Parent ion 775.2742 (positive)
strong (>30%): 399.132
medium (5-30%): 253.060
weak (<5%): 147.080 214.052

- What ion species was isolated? [2M+Na]+
- So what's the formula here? C22H20N2O4
- Assigned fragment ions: 399.132 C22H20N2NaO4+, 253.060 C12H10N2NaO3+, 147.080 C10H11O+
- Structure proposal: Cc1cccc2c1OCCC2NC(=O)c1cccc(NC(=O)c2ccco2)c1
- Which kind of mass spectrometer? Bruker timsTOF Pro 2
- Which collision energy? 60 eV
- CCS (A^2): 282.0
